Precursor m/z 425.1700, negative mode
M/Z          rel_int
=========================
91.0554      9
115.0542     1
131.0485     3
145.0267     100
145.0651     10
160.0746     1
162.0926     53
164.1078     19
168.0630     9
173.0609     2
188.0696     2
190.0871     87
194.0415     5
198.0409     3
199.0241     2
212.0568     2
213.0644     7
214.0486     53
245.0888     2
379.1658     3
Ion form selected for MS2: [M+HCOO]-
MONOISOTOPIC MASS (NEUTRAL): 380.1712
Possible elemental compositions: C20H23F3N2O2 (+1.7 ppm), C25H26ClF (+2.9 ppm), C12H27F3N4O4S (+3.4 ppm); 86 CHNOPSFCl formulas within 10 ppm
Chemical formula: C20H23F3N2O2
Give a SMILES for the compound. CC(NC(=O)NCC(O)CCc1ccccc1)c1ccc(C(F)(F)F)cc1
Compound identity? 3-(2-hydroxy-4-phenylbutyl)-1-[(1R)-1-[4-(trifluoromethyl)phenyl]ethyl]urea
Instrument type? Bruker timsTOF Pro 2
Collision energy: 40 eV
CCS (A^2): 200.3
